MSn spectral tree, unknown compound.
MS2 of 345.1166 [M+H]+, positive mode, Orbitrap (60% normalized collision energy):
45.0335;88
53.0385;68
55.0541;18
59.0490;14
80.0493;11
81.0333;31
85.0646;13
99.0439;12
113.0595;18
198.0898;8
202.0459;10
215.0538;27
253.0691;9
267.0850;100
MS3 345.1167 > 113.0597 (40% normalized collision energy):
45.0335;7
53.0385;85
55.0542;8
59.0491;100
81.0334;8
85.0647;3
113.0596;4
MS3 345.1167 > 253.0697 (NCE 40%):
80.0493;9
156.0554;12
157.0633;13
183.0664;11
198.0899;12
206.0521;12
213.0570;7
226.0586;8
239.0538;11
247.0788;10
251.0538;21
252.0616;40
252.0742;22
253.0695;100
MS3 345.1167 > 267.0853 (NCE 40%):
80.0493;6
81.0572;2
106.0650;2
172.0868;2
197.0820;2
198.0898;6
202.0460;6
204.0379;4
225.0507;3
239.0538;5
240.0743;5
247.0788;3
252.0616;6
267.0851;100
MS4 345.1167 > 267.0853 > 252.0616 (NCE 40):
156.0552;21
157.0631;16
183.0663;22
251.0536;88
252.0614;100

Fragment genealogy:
C14H16F3N4O3+ -(C8H7F3N4O)-> C6H9O2+
C14H16F3N4O3+ -(C3H8O3)-> C11H8F3N4+
C14H16F3N4O3+ -(C2H6O3)-> C12H10F3N4+ -(CH3)-> C11H7F3N4+
Molecular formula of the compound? C14H15F3N4O3
Structure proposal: COCC1(C(=O)O)CCN(c2nccn3nc(C(F)(F)F)cc23)C1
Common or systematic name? 3-(methoxymethyl)-1-[2-(trifluoromethyl)pyrazolo[1,5-a]pyrazin-4-yl]pyrrolidine-3-carboxylic acid
